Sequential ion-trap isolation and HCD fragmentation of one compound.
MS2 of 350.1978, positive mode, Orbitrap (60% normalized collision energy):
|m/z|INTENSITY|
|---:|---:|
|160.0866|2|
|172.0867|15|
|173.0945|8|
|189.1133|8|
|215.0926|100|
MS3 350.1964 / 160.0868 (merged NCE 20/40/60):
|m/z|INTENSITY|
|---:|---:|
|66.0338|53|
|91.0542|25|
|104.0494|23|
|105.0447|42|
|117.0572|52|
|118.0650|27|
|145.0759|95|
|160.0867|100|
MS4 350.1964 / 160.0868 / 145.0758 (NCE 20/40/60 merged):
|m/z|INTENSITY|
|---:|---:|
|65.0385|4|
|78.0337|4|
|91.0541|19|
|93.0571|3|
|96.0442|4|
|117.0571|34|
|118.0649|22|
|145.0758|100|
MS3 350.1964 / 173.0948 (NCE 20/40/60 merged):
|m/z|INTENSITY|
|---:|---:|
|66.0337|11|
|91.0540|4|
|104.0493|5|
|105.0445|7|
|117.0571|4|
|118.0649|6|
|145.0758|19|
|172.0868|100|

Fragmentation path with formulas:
C20H24N5O+, minus C11H14N2O gives C9H10N3+, minus HN gives C9H9N2+
C20H24N5O+, minus C10H13N2O gives C10H11N3+
{"adduct": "[M+H]+", "formula": "C20H23N5O", "smiles": "n1cccc(-c2cc(CNC(=O)NCCCc3ccccc3)n(C)n2)c1"}
